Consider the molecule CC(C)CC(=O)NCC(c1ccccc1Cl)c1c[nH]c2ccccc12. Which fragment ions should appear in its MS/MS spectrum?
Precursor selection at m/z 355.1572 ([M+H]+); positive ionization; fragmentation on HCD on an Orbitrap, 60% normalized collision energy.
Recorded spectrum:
strong (>30%): 137.0153 154.0418 218.0965 57.0699 219.1043 118.0651
medium (5-30%): 119.0730 254.0729
